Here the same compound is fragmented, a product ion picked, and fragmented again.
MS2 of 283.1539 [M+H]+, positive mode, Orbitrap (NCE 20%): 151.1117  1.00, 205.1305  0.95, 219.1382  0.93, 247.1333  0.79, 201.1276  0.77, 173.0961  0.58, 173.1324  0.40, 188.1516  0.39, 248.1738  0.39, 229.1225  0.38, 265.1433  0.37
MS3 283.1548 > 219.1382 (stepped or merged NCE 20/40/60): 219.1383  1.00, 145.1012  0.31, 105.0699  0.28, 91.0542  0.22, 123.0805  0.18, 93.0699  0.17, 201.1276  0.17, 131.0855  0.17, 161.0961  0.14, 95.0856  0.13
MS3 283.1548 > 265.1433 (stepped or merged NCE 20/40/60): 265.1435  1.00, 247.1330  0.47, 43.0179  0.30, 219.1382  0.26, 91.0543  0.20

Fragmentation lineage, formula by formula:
C15H23O5+ -(CH4O3)-> C14H19O2+
C15H23O5+ -(H2O)-> C15H21O4+
Determine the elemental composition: C15H22O5. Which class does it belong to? Lipids and lipid-like molecules > Prenol lipids > Terpene lactones. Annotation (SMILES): CC1CCC2C(C)C(=O)OC3OC4(C)CCC1C32OO4. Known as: artemisinin.
